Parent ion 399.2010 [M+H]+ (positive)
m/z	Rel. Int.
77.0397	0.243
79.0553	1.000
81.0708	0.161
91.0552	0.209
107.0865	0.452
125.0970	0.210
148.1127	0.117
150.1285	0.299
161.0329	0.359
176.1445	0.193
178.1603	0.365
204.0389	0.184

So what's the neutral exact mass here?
398.1930
What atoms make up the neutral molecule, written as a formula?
C19H25F3N4O2
Can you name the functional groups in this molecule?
urea, morpholine, pyrimidine, trifluoromethyl
Report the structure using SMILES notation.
CC1(C)CN(C(=O)NCc2nccc(C(F)(F)F)n2)CC2(CC3CCC2C3)O1
Instrument:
Bruker timsTOF Pro 2
Collision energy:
60 eV
CCS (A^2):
192.1
